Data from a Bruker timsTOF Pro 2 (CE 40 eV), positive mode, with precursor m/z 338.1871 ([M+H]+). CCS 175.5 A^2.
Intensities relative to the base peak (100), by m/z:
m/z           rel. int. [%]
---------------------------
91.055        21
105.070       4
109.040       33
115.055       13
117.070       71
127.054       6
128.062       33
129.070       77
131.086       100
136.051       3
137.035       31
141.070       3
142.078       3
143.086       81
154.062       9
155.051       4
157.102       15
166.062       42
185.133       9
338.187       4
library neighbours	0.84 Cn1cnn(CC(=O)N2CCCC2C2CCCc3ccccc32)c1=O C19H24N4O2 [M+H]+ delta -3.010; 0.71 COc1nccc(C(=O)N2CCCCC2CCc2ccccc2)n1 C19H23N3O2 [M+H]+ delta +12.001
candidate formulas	C20H23N3O2 (+2.4 ppm), C10H21F2N9O2 (+3.5 ppm), C14H28ClN3O4 (+8.9 ppm), C13H28N3O5P (+9.4 ppm), C10H27N9S2 (-9.7 ppm); 30 CHNOPSFCl formulas within 10 ppm
formula	C20H23N3O2
fragments	166.062 C7H8N3O2+; 143.086 C11H11+; 131.086 C10H11+; 129.070 C10H9+; 117.070 C9H9+
diagnostic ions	91.055 = benzyl/tropylium
groups	amide; methoxy; benzene ring; piperidine; pyrimidine
smiles	COc1cc(C(=O)N2CCCC3(CCCc4ccccc43)C2)ncn1
